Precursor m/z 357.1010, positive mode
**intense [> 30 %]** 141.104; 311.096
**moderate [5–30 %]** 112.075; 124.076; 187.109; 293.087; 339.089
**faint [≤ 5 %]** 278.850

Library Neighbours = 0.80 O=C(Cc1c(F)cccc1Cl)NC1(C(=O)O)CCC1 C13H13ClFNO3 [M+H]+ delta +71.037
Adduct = [M+H]+
Neutral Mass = 356.0939
Formula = C16H18ClFN2O4
Groups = carboxylic acid, amide, benzene ring, piperidine, aryl fluoride, aryl chloride
Name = (2S,5S)-1-[2-(4-chloro-3-fluorophenyl)acetyl]-5-(methylcarbamoyl)piperidine-2-carboxylic acid
Smiles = CNC(=O)C1CCC(C(=O)O)N(C(=O)Cc2ccc(Cl)c(F)c2)C1
Instrument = Bruker timsTOF Pro 2
Collision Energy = 20 eV
Ccs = 249.8
